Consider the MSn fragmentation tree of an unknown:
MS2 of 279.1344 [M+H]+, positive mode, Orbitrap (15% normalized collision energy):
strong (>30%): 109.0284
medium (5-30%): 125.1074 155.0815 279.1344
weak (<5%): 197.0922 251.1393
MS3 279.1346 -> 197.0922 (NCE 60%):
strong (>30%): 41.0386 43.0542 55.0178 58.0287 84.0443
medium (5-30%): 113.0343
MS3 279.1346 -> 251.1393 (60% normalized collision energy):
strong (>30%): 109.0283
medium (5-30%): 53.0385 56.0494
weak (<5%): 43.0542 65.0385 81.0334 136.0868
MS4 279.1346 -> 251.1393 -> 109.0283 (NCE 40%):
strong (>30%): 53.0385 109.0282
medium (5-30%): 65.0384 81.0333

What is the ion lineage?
C14H19N2O4+ -(C5H6O)-> C9H13N2O3+
C14H19N2O4+ -(CO)-> C13H19N2O3+ -(C7H14N2O)-> C6H5O2+
{"formula": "C14H18N2O4", "smiles": "O=C1C(N(CCC)C(=O)c2occc2C)CC(=O)N1C"}
